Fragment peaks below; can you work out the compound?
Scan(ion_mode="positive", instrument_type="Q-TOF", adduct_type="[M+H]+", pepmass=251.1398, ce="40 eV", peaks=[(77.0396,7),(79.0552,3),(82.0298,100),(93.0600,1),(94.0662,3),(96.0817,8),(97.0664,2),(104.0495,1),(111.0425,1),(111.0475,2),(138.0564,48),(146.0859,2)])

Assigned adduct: [M+H]+. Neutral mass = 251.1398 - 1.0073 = 250.1325 Da.
Of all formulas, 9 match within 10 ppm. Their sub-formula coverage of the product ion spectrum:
C10H19FN2O4 -1.4 ppm, 98%
C13H18N2O3 +3.1 ppm, 98%
C8H19ClN6O +6.5 ppm, 34%
C7H19N6O2P +7.2 ppm, 67%
Fragment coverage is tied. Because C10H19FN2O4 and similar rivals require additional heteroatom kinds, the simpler C13H18N2O3 is chosen (+3.1 ppm; RDBE 6).
So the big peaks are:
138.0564 C7H8NO2+, loss of C6H11NO
96.0817 C6H10N+, loss of C7H9NO3
82.0298 C4H4NO+, loss of C9H15NO2
77.0396 C6H5+, loss of C7H14N2O3
Give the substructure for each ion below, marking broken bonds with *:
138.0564 *C(=O)c1c(C)noc1CC
96.0817 *C1CN(*)CC12CC2
82.0298 *c1onc(C)c1*
Match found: C13H18N2O3 / CCc1onc(C)c1C(=O)N1CC(O)C2(CC2)C1
